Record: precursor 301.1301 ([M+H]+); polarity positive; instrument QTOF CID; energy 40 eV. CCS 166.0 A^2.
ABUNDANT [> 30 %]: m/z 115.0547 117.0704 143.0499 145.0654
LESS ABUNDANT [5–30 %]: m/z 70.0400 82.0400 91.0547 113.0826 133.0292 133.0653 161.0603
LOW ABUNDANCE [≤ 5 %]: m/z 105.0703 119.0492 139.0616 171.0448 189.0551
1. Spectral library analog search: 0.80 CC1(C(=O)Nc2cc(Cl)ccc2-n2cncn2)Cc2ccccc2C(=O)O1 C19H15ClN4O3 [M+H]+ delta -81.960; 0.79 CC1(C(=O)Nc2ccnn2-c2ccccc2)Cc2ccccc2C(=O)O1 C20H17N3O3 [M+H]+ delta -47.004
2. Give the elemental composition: C15H16N4O3
3. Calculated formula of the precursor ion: C15H17N4O3+
4. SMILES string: CN(Cc1nnc[nH]1)C(=O)C1(C)Cc2ccccc2C(=O)O1
5. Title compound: N,3-dimethyl-1-oxo-N-[(4H-1,2,4-triazol-3-yl)methyl]-3,4-dihydro-1H-2-benzopyran-3-carboxamide
